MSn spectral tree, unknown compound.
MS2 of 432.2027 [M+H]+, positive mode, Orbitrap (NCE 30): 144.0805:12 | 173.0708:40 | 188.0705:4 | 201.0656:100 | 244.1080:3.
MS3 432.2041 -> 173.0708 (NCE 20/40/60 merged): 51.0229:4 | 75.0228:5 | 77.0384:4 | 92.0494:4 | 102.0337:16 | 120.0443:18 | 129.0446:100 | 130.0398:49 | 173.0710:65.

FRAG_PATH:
C24H26N5O3+ -(C14H17N3O2)-> C10H9N2O+
Formula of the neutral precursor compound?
C24H25N5O3
Candidate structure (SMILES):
CC(NC(=O)C(C)n1cnc2ccccc2c1=O)C(=O)NCCc1c[nH]c2ccccc12
